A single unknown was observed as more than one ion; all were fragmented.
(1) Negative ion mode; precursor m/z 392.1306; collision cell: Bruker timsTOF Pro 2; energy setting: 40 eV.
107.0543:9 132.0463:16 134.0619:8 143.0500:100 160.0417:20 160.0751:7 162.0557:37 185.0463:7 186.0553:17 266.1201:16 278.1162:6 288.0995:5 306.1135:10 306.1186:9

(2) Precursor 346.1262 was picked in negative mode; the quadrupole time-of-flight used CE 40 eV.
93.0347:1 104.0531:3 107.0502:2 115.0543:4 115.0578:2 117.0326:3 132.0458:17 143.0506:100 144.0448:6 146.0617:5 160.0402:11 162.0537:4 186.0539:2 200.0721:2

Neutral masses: 347.1324 from 392.1306 as [M+HCOO]-; 347.1335 from 346.1262 as [M-H]-.
Elemental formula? C19H19F2NO3
Annotate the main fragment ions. from the [M+HCOO]- precursor, 306.1135 C19H16NO3-, 186.0553 C11H8NO2-, 162.0557 C9H8NO2-, 143.0500 C10H7O-, 132.0463 C5H7FNO2-
Proposed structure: O=C(NCc1cccc(CO)c1)C1Cc2ccccc2OC1C(F)F
